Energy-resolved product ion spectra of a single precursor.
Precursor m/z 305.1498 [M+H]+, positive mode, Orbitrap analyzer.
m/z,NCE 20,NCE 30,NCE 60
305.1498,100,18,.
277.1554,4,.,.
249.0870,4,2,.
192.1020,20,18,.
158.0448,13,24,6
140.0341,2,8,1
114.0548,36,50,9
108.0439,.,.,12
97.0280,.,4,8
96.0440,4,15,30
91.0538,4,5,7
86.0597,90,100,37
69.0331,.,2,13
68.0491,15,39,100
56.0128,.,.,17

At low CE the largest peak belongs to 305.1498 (C16H21N2O4+); by high CE, 68.0491 (C4H6N+) is largest.
Elemental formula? C16H20N2O4. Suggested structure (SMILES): CCCCOc1ccc(NC(=O)N2CC3CC2C(=O)O3)cc1.
